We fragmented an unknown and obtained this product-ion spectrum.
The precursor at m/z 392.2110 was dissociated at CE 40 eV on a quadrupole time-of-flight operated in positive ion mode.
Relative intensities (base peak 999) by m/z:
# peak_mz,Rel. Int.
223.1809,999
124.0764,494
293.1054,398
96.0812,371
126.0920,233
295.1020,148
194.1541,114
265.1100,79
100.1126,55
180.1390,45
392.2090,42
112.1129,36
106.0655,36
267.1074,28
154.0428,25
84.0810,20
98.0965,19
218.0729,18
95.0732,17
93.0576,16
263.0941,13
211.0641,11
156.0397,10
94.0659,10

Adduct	[M+H]+
Formula	C21H30ClN3O2
Smiles	Cc1ccc(NC(=O)CN2CCC(C(=O)N3CCCCCC3)CC2)cc1Cl
